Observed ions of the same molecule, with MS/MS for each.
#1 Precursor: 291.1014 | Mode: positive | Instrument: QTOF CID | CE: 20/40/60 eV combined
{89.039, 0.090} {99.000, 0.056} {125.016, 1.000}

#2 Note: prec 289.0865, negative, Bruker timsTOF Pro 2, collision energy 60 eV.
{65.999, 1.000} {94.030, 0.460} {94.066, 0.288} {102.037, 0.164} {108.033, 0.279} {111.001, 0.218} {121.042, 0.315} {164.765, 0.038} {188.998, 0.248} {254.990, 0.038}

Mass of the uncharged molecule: 290.0941 from 291.1014 as [M+H]+, 290.0938 from 289.0865 as [M-H]-.
Molecular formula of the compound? C14H15ClN4O. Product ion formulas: from the [M+H]+ precursor, 125.016 C7H6Cl+, 89.039 C7H5+. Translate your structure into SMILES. Cc1n[nH]nc1C(=O)N(Cc1ccc(Cl)cc1)C1CC1.
